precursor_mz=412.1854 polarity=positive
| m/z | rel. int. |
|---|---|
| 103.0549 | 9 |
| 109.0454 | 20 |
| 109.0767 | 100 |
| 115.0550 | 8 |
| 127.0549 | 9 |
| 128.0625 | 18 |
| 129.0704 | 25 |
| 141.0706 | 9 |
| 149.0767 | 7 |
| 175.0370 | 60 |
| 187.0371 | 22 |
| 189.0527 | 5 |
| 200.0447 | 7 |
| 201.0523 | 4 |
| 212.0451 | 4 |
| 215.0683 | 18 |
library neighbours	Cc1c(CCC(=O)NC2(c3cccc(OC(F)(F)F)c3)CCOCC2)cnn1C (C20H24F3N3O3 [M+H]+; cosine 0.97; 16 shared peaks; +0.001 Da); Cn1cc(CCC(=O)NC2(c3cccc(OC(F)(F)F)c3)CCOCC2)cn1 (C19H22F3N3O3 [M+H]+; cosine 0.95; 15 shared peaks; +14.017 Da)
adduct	[M+H]+
neutral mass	411.1770
formula	C20H24F3N3O3
precursor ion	C20H25F3N3O3+
fragments	215.0683 C11H10F3O+, 189.0527 C9H8F3O+, 187.0371 C9H6F3O+, 175.0370 C8H6F3O+, 129.0704 C10H9+
smiles	Cc1nn(C)cc1CCC(=O)NC1(c2cccc(OC(F)(F)F)c2)CCOCC1
instrument	Bruker timsTOF Pro 2
collision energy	60 eV
ccs	187.7
